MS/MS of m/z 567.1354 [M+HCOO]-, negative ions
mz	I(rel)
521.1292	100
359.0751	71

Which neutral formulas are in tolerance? C24H26O13 (-0.3 ppm), C25H29F2N2O2PS2 (-0.8 ppm), C35H23O3P (-2.5 ppm), C21H27ClN8O2S2 (-2.9 ppm); 292 CHNOPSFCl formulas within 5 ppm. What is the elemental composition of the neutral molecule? C24H26O13. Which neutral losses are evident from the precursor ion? CH2O2 (formic acid from the adduct) to 521.1292. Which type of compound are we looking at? Phenylpropanoids and polyketides > Isoflavonoids > Isoflavonoid O-glycosides. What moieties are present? phenol, alcohol, methoxy, glycoside, benzene ring. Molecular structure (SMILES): COc1cc(OC)c(-c2coc3cc(OC4OC(CO)C(O)C(O)C4O)c(OC)c(O)c3c2=O)cc1O. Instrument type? Orbitrap ID-X. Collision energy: NCE 15%.
